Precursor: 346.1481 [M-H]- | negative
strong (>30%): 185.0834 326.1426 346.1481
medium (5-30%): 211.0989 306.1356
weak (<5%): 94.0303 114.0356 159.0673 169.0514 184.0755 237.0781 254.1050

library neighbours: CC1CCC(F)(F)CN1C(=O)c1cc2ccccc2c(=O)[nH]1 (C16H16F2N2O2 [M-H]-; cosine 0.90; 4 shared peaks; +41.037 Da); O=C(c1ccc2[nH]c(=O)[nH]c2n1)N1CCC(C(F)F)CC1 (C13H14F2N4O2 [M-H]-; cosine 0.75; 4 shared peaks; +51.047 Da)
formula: C17H19F2N5O
fragments: 326.1426 C17H17FN5O-; 306.1356 C17H16N5O-; 211.0989 C12H11N4-; 185.0834 C10H9N4-
neutral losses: FH (hydrogen fluoride) to 326.1426
rdbe: 10
smiles: N1(c2cc(-c3cccnc3)[nH]n2)CCN(C(=O)C(F)(F)CC=C)CC1
instrument: Bruker timsTOF Pro 2
collision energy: 20/40/60 eV combined
ccs: 186.2
